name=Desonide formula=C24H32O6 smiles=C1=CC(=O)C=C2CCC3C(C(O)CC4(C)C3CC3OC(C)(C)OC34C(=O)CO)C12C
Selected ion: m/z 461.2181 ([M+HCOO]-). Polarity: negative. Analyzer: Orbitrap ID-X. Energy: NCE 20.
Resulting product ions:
44.9978 = 1.000 / 262.0644 = 0.648 / 339.1591 = 0.092 / 347.1171 = 0.135 / 357.1689 = 0.213 / 403.1214 = 0.030 / 461.2169 = 0.230
